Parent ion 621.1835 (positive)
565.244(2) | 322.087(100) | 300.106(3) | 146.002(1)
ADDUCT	[2M+Na]+
FORMULA	C14H15F2NO4
SMILES	O=C(O)C1CCCN(C(=O)COc2ccc(F)cc2F)C1
INSTRUMENT	Bruker timsTOF Pro 2
COLLISION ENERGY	20/40/60 eV combined
CCS	221.7
